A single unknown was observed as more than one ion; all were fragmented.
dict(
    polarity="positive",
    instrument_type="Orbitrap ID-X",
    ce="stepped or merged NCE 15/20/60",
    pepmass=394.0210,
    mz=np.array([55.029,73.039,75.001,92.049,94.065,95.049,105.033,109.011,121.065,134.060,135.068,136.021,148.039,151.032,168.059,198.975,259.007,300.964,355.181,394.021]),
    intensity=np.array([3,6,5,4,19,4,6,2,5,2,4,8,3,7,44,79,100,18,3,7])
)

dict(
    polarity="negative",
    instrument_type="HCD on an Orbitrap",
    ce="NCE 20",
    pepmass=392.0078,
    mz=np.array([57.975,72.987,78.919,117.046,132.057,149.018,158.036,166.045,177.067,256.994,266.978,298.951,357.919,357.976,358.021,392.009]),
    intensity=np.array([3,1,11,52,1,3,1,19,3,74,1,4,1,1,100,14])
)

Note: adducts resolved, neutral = 393.0137 from 394.0210 as [M+H]+, 393.0151 from 392.0078 as [M-H]-.
- Formula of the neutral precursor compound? C16H16BrN3O2S
- Annotate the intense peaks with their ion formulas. from the [M+H]+ precursor, 300.964 C10H10BrN2O2S+; 259.007 C9H12BrN2O2+; 198.975 C8H8BrO+; 168.059 C7H10N3S+; 94.065 C6H8N+
- Proposed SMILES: c1(Br)cc(CC(=O)NNC(=S)Nc2ccccc2)ccc1OC
